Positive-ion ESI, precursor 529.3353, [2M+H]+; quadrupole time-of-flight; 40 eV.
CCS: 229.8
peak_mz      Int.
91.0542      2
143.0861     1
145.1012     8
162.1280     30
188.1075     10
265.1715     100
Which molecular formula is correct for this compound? C15H21FN2O
Molecular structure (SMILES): c1cccc(CC2CCN(C(=O)NCCCF)C2)c1
